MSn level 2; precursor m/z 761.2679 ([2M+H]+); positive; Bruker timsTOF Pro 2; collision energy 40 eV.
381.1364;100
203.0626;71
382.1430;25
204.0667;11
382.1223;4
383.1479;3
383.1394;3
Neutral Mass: 380.1285
Formula: C20H17FN4O3
Rdbe: 14
